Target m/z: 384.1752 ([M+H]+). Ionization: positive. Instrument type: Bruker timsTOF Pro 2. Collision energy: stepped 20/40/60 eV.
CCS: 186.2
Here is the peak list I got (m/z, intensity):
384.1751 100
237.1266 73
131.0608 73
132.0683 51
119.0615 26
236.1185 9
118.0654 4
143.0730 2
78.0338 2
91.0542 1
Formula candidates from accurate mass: C11H26N7O6P (-0.8 ppm), C21H25N3O2S (+3.1 ppm), C19H27FNO4P (+4.6 ppm), C18H21N7O3 (-7.0 ppm), C14H22FN9OS (+7.1 ppm); 80 CHNOPSFCl formulas within 10 ppm. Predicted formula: C21H25N3O2S. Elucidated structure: c1ccc(CS(=O)(=O)C2CCCCC2)cc1NCc1cnc2ccccn12.
